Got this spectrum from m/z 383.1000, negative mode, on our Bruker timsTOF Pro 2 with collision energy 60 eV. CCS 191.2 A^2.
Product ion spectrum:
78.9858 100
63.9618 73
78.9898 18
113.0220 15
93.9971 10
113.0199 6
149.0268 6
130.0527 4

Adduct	[M-H]-
Neutral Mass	384.1068
Precursor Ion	C16H17F2N4O3S-
Fragments	113.0220 C6H3F2-, 78.9858 CH3O2S-, 63.9618 O2S-
Formula	C16H18F2N4O3S
Rdbe	9
Groups	amide, sulfonamide, benzene ring, pyrazole, aryl fluoride
Smiles	Cn1ncc2c1CCN(S(C)(=O)=O)C2C(=O)NCc1cccc(F)c1F
Name	N-[(2,3-difluorophenyl)methyl]-5-methanesulfonyl-1-methyl-1H,4H,5H,6H,7H-pyrazolo[4,3-c]pyridine-4-carboxamide
